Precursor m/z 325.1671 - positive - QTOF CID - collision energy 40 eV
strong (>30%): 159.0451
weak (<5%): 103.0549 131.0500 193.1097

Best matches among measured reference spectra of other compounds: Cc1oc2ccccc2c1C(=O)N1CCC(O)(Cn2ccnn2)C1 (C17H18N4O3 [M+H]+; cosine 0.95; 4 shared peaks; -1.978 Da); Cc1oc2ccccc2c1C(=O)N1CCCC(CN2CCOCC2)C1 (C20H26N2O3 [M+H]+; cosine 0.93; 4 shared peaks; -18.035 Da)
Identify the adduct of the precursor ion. [M+H]+
From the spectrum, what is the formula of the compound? C18H20N4O2
What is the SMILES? Cc1oc2ccccc2c1C(=O)N1CCCC(Cn2cncn2)C1
